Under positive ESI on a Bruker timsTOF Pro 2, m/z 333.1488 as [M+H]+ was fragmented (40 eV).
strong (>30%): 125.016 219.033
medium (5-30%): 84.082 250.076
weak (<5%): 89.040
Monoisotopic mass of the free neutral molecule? 332.1404. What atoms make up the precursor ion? C17H22ClN4O+. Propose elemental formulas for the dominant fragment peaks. 250.076 C12H13ClN3O+; 219.033 C11H8ClN2O+; 125.016 C7H6Cl+; 84.082 C5H10N+. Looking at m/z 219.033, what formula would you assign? C11H8ClN2O+. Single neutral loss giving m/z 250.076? C5H9N. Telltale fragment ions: 125.016 = chlorobenzyl; 84.082 = tetrahydropyridinium (piperidine type). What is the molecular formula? C17H21ClN4O. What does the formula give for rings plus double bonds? 9. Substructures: amide, secondary amine, benzene ring, piperidine, pyrazole, aryl chloride. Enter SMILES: CN(C(=O)c1cnn(Cc2ccccc2Cl)c1)C1CCNCC1.
